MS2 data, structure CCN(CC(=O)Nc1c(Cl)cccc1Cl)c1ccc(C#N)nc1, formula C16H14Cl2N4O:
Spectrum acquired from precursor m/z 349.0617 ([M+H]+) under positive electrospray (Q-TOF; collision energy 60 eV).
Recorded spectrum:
m/z: 132.057 | I: 100.0
m/z: 105.046 | I: 29.5
m/z: 146.072 | I: 20.0
m/z: 118.053 | I: 17.7
m/z: 104.038 | I: 13.4
m/z: 119.061 | I: 13.3
m/z: 160.088 | I: 8.1
m/z: 144.057 | I: 7.5
m/z: 160.052 | I: 5.9
m/z: 78.034 | I: 5.9
m/z: 103.030 | I: 5.1
m/z: 92.037 | I: 4.9
m/z: 173.988 | I: 4.3
m/z: 133.077 | I: 3.2
m/z: 133.040 | I: 2.9
m/z: 92.049 | I: 2.5
m/z: 188.083 | I: 2.1
m/z: 77.026 | I: 2.0
CCS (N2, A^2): 181.1
